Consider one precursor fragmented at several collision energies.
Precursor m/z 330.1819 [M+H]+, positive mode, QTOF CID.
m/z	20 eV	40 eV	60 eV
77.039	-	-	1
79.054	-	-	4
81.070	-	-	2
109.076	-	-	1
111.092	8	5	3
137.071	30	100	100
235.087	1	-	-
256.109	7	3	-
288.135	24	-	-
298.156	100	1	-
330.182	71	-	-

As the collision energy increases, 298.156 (C17H20N3O2+) gives way to 137.071 (C7H9N2O+) as the dominant ion.
FORMULA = C18H23N3O3
SMILES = COC(=O)c1ccc(C(C)C)c(NC(=O)c2c(C)nn(C)c2C)c1
